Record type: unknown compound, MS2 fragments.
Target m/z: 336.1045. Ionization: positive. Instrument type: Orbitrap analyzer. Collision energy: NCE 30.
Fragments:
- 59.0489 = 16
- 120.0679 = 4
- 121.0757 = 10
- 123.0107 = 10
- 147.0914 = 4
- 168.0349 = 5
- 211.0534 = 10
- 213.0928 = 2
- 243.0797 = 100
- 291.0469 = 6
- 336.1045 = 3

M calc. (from [M+H]+): 336.1045 - 1.0073 = 335.0972 Da
5 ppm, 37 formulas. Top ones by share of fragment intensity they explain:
C12H21N3O4S2 -0.4 ppm, 100%
C10H15F2N7O2S -1.1 ppm, 100%
C13H14FN7OS +2.3 ppm, 100%
Tied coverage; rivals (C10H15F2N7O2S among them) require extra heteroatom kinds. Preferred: C12H21N3O4S2, -0.4 ppm, RDBE 4.
Main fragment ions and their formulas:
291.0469 C10H15N2O4S2+, loss of dimethylamine or ethylamine (C2H7N)
168.0349 C7H8N2OS+, loss of C5H14NO3S
123.0107 C3H7O3S+, loss of C9H15N3OS
59.0489 C3H7O+, loss of C9H15N3O3S2
Here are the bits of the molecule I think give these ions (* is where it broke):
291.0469 *S(=O)(=NC)c1ccc(NS(=O)(=O)CCOC)cc1
168.0349 *Nc1ccc(S(*)(=O)=NC)cc1
123.0107 *S(=O)(=O)CCOC
59.0489 *CCOC
The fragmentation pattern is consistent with CN=S(=O)(c1ccc(NS(=O)(=O)CCOC)cc1)N(C)C, formula C12H21N3O4S2.
A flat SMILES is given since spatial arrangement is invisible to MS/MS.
